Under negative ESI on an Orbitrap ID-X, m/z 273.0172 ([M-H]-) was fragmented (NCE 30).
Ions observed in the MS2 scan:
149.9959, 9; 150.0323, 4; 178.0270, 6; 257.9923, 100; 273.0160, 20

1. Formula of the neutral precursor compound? C11H11ClO6
2. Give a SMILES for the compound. COc1c(O)c(Cl)c2c(c1O)C(=O)OC(C)C2O
